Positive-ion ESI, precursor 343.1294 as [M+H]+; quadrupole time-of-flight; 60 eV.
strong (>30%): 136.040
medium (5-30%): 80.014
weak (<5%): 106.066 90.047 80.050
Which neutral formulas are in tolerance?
C18H18N2O5 (+1.6 ppm), C17H23ClO5 (-3.7 ppm), C15H19F5O3 (-9.7 ppm); 76 CHNOPSFCl formulas within 10 ppm
Provide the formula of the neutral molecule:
C18H18N2O5
Canonical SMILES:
CC(Cc1ccc(NC(=O)c2ccc3c(n2)OCCO3)cc1)C(=O)O
